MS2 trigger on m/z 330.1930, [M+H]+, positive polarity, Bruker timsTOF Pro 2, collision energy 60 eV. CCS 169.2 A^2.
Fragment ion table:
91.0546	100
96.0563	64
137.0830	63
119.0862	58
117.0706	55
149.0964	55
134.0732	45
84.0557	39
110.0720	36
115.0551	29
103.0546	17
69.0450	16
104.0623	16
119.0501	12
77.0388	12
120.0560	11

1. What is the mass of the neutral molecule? 329.1852
2. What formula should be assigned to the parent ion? C17H24N5O2+
3. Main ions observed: 149.0964 C10H13O+; 137.0830 C6H9N4+; 134.0732 C7H8N3+; 119.0862 C9H11+; 117.0706 C9H9+; 96.0563 C4H6N3+; 91.0546 C7H7+; 84.0557 C3H6N3+
4. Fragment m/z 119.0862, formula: C9H11+
5. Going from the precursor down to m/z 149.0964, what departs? C7H11N5O
6. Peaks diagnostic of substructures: 91.0546 = benzyl/tropylium
7. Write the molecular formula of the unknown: C17H23N5O2
8. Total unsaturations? 9
9. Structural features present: amide, methoxy, secondary amine, benzene ring
10. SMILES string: COc1cc(CCNC(=O)C2Cn3c(C)nnc3CN2)ccc1C
